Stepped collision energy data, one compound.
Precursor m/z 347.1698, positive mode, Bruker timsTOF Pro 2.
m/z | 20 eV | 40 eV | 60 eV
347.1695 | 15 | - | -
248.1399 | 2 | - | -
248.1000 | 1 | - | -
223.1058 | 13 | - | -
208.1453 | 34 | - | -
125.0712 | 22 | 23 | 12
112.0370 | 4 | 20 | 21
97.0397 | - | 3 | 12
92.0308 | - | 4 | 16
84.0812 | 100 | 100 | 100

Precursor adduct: [M+H]+. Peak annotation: 223.1058 C9H14F3N2O+; 125.0712 C6H9N2O+; 112.0370 C3H5F3N+; 97.0397 C4H5N2O+; 92.0308 C3H4F2N+; 84.0812 C5H10N+. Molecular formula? C15H21F3N4O2. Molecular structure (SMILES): O=C(CNCC(F)(F)F)N1CCCCC1c1nnc(C2CCC2)o1.
